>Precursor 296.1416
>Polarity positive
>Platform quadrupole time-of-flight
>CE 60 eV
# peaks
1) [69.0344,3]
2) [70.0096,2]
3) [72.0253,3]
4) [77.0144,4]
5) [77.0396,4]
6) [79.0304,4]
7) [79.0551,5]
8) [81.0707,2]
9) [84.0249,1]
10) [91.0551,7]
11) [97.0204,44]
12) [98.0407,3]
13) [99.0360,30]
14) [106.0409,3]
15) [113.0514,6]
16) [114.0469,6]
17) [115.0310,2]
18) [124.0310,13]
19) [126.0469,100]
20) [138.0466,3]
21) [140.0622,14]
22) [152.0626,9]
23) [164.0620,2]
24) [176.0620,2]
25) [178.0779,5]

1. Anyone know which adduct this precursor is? [M+H]+
2. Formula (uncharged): C14H18FN3O3
3. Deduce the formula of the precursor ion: C14H19FN3O3+
4. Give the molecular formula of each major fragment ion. 140.0622 C6H7FN3+, 126.0469 C5H5FN3+, 124.0310 C5H3FN3+, 99.0360 C4H4FN2+, 97.0204 C4H2FN2+
5. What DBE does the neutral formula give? 7
6. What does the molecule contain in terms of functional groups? carboxylic acid; piperidine; pyrimidine; aryl fluoride
7. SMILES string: O=C(O)C1CCC(C2CCN(c3ncc(F)cn3)CC2)O1
